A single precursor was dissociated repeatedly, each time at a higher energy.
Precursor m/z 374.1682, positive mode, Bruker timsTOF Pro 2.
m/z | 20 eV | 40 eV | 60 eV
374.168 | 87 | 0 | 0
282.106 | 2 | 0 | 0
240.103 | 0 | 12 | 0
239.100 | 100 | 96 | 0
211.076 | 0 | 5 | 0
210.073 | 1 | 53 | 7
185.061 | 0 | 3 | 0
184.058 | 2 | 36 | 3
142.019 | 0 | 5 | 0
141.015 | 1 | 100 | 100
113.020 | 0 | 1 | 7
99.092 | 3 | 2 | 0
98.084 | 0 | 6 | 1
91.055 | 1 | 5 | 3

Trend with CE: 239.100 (C12H13F2N2O+) dominant early, 141.015 (C7H3F2O+) dominant late.
Adduct: [M+H]+
Fragments: 239.100 C12H13F2N2O+, 210.073 C11H10F2NO+, 184.058 C9H8F2NO+, 141.015 C7H3F2O+
Formula: C20H21F2N3O2
Smiles: O=C(CN1CCN(C(=O)c2c(F)cccc2F)CC1)NCc1ccccc1
